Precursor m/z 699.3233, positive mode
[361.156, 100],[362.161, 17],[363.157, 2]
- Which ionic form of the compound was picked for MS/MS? [2M+Na]+
- Give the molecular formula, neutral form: C17H26N2O3S
- Instrument: Bruker timsTOF Pro 2
- CE: 40 eV
- Collision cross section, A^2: 246.8
